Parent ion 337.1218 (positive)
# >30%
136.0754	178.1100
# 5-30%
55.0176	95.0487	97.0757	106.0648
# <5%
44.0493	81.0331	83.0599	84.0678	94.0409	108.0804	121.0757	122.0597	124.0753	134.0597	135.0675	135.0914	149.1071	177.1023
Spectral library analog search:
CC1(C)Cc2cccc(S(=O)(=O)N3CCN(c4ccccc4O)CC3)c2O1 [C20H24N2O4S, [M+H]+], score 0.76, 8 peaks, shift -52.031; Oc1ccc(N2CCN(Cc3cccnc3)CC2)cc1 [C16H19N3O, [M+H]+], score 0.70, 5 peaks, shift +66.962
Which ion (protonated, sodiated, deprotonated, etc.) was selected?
[M+H]+
Possible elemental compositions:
C16H20N2O4S (+0.4 ppm), C11H21ClN6O2S (+3.0 ppm), C17H16N6S (-3.5 ppm), C14H25O5PS (-4.5 ppm); 41 CHNOPSFCl formulas within 5 ppm
Formula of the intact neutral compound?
C16H20N2O4S
Which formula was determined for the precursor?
C16H21N2O4S+
Which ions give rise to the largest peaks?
178.1100 C10H14N2O+; 177.1023 C10H13N2O+; 136.0754 C8H10NO+; 121.0757 C7H9N2+; 106.0648 C7H8N+; 97.0757 C5H9N2+; 95.0487 C6H7O+; 55.0176 C3H3O+
Which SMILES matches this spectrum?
O=S(=O)(c1ccccc1)N1CCN(CC(O)c2ccco2)CC1
MS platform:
Orbitrap ID-X
Energy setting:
60% (normalized)
